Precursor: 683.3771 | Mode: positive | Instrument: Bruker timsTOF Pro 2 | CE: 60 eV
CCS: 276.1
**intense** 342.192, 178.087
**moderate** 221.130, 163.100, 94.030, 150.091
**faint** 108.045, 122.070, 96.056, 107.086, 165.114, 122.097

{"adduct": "[2M+H]+", "neutral_mass": "341.1852", "formula": "C18H23N5O2", "fragments": "342.192 C18H24N5O2+, 221.130 C12H17N2O2+, 178.087 C10H12NO2+, 163.100 C8H11N4+, 94.030 C5H4NO+", "smiles": "C1CN(c2ncccn2)CCN1C(=O)c1cc(O)nc(CC(C)C)c1"}
